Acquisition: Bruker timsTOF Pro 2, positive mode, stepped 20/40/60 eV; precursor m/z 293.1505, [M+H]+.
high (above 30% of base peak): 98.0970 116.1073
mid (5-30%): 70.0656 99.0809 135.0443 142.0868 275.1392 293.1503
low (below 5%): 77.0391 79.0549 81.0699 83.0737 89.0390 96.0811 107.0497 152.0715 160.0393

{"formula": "C15H20N2O4", "smiles": "CC1C(O)CCCN1C(=O)NCc1cccc(C(=O)O)c1"}
